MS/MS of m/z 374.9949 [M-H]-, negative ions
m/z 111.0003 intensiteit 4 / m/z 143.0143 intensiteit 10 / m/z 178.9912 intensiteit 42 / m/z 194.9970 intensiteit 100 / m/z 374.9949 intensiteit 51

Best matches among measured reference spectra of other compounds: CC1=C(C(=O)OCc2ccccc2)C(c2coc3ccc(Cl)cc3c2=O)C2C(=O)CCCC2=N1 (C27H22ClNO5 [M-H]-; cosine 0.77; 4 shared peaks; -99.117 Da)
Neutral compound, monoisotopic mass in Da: 376.0018
Possible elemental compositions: C17H10Cl2N2O4 (+1.1 ppm), C20H9Cl2F3 (-3.1 ppm), C18H11Cl2FN2S (+4.7 ppm), C12H16Cl2F2N2OS2 (-7.3 ppm), C14H9F4N2O2PS (-9.8 ppm); 198 CHNOPSFCl formulas within 10 ppm
Neutral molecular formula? C17H10Cl2N2O4
Fragment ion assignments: 194.9970 C8H4ClN2O2-; 178.9912 C9H4ClO2-; 143.0143 C9H3O2-
Rings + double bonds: 13
Annotation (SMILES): NC(=O)c1ccc(Cl)c(NC(=O)c2cc(=O)c3cc(Cl)ccc3o2)c1
Molecule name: N-(5-carbamoyl-2-chlorophenyl)-6-chloro-4-oxo-4H-chromene-2-carboxamide
Instrument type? Bruker timsTOF Pro 2
Which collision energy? 20/40/60 eV combined
CCS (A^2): 185.5
